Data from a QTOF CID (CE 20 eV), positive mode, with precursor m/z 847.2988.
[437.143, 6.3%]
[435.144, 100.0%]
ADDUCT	[2M+Na]+
NEUTRAL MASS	412.1554
FORMULA	C23H25ClN2O3
FRAGMENTS	435.144 C23H25ClN2NaO3+
RDBE	12
